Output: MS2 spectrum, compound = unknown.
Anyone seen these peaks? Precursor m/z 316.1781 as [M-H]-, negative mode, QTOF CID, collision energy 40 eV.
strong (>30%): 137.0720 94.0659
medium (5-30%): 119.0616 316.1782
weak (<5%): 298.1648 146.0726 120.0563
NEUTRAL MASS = 317.1852
PRECURSOR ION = C16H22N5O2-
NEUTRAL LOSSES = H2O (water) to 298.1648
FORMULA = C16H23N5O2
RDBE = 8
GROUPS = amide; alcohol
SMILES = Cc1cc(C)c(C(=O)NCC2CC(c3nncn3C)CC2O)[nH]1
